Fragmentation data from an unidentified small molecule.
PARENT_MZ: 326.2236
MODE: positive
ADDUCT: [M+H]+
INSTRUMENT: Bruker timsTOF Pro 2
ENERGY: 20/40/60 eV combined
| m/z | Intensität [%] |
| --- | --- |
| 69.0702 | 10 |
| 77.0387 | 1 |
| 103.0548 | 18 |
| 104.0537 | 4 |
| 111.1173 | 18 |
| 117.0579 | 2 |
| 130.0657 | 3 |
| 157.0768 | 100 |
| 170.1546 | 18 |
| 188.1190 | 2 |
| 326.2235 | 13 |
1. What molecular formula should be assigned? C20H27N3O
2. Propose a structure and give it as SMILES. CN(Cc1nc(-c2ccccc2)c[nH]1)C(=O)C(C)(C)C1CCCC1
